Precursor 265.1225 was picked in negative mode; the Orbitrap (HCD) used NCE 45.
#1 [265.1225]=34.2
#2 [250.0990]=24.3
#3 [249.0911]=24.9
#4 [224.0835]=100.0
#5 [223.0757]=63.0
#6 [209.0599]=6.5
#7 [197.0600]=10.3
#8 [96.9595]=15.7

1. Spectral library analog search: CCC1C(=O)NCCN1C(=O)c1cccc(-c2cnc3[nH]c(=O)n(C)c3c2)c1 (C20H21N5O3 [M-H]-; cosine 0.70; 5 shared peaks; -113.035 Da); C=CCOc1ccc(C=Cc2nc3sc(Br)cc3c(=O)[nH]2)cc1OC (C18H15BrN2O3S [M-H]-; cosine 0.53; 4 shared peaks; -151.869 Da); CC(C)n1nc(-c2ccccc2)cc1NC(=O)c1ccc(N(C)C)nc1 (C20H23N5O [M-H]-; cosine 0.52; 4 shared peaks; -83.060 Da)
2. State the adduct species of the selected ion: [M-H]-
3. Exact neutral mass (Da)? 266.1307
4. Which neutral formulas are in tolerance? C13H19ClN4 (-0.2 ppm), C8H16F2N6O2 (-1.9 ppm), C18H18O2 (-3.4 ppm); 10 CHNOPSFCl formulas within 5 ppm
5. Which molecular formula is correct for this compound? C18H18O2
6. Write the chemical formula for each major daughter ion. 224.0835 C15H12O2-; 223.0757 C15H11O2-; 209.0599 C14H9O2-; 197.0600 C13H9O2-
7. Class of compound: Biphenyls and derivatives
8. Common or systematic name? Honokiol
9. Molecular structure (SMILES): C=CCc1ccc(O)c(-c2ccc(O)c(CC=C)c2)c1
10. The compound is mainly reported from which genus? Magnolia
